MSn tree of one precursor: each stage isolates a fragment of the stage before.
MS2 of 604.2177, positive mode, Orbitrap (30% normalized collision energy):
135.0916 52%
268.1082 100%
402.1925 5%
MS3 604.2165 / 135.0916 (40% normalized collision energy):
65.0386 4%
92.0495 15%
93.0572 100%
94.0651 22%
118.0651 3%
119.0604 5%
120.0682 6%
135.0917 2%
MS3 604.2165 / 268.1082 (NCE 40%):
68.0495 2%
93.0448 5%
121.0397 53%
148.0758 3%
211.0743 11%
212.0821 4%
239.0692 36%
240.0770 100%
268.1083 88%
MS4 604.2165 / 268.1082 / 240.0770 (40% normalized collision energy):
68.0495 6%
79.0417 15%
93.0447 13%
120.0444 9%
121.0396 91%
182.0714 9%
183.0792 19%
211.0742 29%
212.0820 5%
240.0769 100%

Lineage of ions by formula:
C32H29F3N5O4+, minus C24H18F3N3O4 gives C8H11N2+
C32H29F3N5O4+, minus C17H15F3N2O2 gives C15H14N3O2+, minus C2H4 gives C13H10N3O2+
Adduct	[M+H]+
Formula	C32H28F3N5O4
Smiles	CCOc1ccc(-n2c(C(C)N(Cc3cccnc3)C(=O)Cc3ccc(OC(F)(F)F)cc3)nc3ncccc3c2=O)cc1
